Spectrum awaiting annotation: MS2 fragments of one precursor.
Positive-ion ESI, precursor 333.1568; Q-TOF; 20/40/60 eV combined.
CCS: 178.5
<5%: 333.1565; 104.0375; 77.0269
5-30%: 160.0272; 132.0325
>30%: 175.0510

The [M+H]+ assignment implies a neutral mass of 333.1568 - 1.0073 = 332.1495 Da.
49 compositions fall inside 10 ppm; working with C16H20N4O4 (+3.2 ppm; RDBE 9).
With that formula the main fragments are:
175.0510 C9H7N2O2+, loss of C7H14N2O2
160.0272 C8H4N2O2+, loss of C8H17N2O2
132.0325 C7H4N2O+, loss of C9H17N2O3
104.0375 C6H4N2+, loss of C10H17N2O4
Our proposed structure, COc1cccn2ncc(C(=O)N3CCC(OC(=O)N(C)C)C3)c12, matches the formula C16H20N4O4.
